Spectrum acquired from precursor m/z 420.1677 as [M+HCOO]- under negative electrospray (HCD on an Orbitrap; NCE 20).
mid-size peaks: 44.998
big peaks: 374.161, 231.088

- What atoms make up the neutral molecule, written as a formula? C21H21N5O2
- Can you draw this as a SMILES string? O=c1c2cnc(N3CCOCC3)nc2ccn1CCc1c[nH]c2ccccc12
